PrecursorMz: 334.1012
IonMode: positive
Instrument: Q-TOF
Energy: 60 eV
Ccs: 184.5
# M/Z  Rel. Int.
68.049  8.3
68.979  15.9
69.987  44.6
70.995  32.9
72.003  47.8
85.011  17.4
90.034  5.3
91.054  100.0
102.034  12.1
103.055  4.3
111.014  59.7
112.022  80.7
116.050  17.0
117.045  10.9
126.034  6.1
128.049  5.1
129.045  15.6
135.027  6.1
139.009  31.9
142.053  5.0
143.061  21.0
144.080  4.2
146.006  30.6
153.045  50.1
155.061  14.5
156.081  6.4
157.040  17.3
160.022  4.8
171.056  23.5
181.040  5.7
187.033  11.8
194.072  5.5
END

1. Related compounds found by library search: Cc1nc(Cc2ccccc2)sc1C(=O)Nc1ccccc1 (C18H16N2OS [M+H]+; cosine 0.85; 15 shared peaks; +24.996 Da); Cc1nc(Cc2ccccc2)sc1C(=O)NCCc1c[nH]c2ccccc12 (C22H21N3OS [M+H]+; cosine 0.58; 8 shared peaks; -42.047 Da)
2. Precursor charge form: [M+H]+
3. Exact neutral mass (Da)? 333.0936
4. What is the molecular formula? C19H15N3OS
5. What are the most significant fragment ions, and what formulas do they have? 187.033 C10H7N2S+, 139.009 C6H5NOS+, 129.045 C8H5N2+, 117.045 C7H5N2+, 112.022 C5H6NS+, 111.014 C5H5NS+, 102.034 C7H4N+, 91.054 C7H7+
6. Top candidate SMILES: c1(C#N)cccc(NC(=O)c2sc(Cc3ccccc3)nc2C)c1
